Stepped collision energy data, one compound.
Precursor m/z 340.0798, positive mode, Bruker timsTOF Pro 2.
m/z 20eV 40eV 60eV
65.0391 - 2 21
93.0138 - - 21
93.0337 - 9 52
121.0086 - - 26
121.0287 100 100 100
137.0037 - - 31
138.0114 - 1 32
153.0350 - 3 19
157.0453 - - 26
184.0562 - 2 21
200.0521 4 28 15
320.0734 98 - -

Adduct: [M+H]+
Formula: C16H12F3NO4
Smiles: COC(=O)c1cc(NC(=O)c2ccccc2OC(F)F)ccc1F
